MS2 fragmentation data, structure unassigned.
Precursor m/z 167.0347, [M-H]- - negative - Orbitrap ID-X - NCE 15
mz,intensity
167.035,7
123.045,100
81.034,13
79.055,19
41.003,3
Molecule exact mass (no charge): 168.0423. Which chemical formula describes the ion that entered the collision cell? C8H7O4-. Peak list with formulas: 123.045 C7H7O2-, 81.034 C5H5O-, 79.055 C6H7-. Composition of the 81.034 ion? C5H5O-. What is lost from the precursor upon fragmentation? CO2 (carbon dioxide) to 123.045. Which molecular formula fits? C8H8O4. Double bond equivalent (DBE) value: 5. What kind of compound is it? Organic acids and derivatives > Carboxylic acids and derivatives. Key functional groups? carboxylic acid. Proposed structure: Cc1cc(=O)oc(C)c1C(=O)O.
